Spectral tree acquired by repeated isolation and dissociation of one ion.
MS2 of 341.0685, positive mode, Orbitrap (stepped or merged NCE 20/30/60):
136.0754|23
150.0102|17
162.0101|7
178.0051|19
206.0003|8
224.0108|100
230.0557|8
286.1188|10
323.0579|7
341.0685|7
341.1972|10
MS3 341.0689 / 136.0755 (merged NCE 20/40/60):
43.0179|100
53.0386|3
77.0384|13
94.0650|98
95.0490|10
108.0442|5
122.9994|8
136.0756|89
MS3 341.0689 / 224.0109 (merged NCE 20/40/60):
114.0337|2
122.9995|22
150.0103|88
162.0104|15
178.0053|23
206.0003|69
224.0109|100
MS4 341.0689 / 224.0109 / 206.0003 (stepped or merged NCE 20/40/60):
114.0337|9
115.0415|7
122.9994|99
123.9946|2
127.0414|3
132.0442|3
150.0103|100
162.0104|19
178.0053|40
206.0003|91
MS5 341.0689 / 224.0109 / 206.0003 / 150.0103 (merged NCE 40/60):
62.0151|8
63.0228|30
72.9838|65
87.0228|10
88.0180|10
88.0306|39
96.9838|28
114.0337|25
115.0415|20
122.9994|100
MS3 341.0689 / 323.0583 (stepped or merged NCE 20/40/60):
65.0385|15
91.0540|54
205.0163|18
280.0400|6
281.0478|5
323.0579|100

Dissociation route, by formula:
C18H14ClN2O3+, minus C10H4ClNO2 gives C8H10NO+
C18H14ClN2O3+, minus H2O gives C18H12ClN2O2+
Q: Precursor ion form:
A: [M+H]+
Q: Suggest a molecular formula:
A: C18H13ClN2O3
Q: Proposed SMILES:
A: CC(=O)c1ccc(NC(=O)c2c[nH]c3ccc(Cl)cc3c2=O)cc1
